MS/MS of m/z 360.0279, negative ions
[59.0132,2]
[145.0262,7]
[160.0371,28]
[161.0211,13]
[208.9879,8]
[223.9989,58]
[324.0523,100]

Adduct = [M+Cl]-
Neutral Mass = 325.0596
Candidate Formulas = C12H12ClN5O4 (+2.2 ppm), C12H14F3NO4S (-3.3 ppm), C10H8F5N5O2 (-4.1 ppm); 43 CHNOPSFCl formulas within 5 ppm
Formula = C12H14F3NO4S
Neutral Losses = ClH (hydrogen chloride) to 324.0523
Groups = alcohol; sulfonamide; benzene ring; trifluoromethyl
Smiles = O=S(=O)(NCC1(O)CCOC1)c1ccc(C(F)(F)F)cc1
Instrument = Orbitrap ID-X
Collision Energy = merged NCE 15/20/60
